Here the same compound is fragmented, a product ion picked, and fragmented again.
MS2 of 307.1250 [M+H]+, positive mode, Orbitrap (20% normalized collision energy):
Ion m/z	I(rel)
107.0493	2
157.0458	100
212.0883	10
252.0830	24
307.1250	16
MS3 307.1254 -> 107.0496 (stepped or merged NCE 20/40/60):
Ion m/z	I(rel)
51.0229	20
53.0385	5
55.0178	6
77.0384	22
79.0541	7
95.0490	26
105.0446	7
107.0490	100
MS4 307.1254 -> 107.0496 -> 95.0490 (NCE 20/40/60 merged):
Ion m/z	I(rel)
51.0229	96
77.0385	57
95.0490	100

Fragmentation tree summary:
C16H17F2N2O2+ -(C9H10F2N2O)-> C7H7O+ -(C)-> C6H7O+
{"formula": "C16H16F2N2O2", "smiles": "FC(F)Oc1ccc(CN2CC(Oc3ccncc3)C2)cc1"}
